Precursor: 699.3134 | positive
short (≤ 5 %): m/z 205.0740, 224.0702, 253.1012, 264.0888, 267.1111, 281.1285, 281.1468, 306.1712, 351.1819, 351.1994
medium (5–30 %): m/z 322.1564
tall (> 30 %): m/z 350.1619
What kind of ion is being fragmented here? [2M+H]+. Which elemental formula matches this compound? C19H19N5O2. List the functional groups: carboxylic acid; tertiary amine; benzene ring; pyridine. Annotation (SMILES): c12nc3ccccc3c(C(=O)O)c1CN(CC)CC2=Cc1cnnn1C. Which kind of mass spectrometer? Bruker timsTOF Pro 2. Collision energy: 40 eV. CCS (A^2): 267.8.
